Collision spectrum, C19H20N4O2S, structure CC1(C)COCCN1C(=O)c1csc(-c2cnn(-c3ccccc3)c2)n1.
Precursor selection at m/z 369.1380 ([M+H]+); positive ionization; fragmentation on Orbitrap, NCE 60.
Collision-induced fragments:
mz_array: [45.0335, 55.0542, 56.9793, 83.9901, 95.0491, 104.0494, 125.0167, 129.0446, 141.0117, 150.0120, 169.0636, 170.0714, 175.0325, 182.0714, 199.0326, 226.0437, 236.0281, 253.0545, 272.0493, 297.0810]
intensity_array: [9, 3, 4, 5, 5, 6, 3, 4, 6, 6, 19, 50, 3, 77, 2, 27, 3, 100, 33, 2]
